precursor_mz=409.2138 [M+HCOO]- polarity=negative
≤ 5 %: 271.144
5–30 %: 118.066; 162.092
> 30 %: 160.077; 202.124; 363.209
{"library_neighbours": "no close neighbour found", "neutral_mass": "364.2151", "candidate_formulas": "C23H28N2O2 (+1.4 ppm), C13H26F2N8O2 (+2.5 ppm), C18H29ClN6 (+3.8 ppm), C19H34ClFO3 (-6.7 ppm); 35 CHNOPSFCl formulas within 10 ppm", "formula": "C23H28N2O2", "fragments": "363.209 C23H27N2O2-, 202.124 C13H16NO-, 160.077 C10H10NO-", "smiles": "O=C(C1CCCC1)N(Cc1ccccc1)C(C)c1cccc(NC(C)=O)c1", "instrument": "Bruker timsTOF Pro 2", "collision_energy": "40 eV", "ccs": "201.4"}
